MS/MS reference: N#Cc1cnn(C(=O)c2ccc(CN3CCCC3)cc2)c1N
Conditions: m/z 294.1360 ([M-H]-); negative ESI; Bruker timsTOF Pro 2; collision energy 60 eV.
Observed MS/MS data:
Small (0-5%): 224.0701 [C12H8N4O-]
Medium (5-30%): 90.0099 [C4N3-], 158.0486
Large (30-100%): 106.0289, 133.0154 [C5HN4O-]
